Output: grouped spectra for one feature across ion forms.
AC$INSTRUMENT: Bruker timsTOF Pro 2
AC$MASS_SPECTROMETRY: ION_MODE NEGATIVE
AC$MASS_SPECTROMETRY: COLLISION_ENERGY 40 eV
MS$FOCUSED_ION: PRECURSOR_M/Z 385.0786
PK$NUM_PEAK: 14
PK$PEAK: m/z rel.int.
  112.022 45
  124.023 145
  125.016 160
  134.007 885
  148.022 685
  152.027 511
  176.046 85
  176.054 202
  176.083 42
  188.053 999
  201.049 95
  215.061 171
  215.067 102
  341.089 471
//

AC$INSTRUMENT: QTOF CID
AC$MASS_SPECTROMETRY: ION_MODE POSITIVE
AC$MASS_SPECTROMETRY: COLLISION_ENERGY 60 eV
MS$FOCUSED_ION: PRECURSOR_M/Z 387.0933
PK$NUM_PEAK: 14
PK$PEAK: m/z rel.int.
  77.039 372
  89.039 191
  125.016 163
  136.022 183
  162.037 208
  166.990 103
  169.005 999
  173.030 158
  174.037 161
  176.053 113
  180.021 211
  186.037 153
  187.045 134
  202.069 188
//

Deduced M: 386.0859 from 385.0786 as [M-H]-, 386.0860 from 387.0933 as [M+H]+.
1. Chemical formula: C20H19ClN2O2S
2. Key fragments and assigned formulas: from the [M-H]- precursor, 341.089 C19H18ClN2S-, 188.053 C11H10NS-, 152.027 C8H7ClN-, 148.022 C8H6NS-, 134.007 C7H4NS-
3. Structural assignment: O=C(O)c1cccc(Cl)c1CN1CCC(c2nc3ccccc3s2)CC1
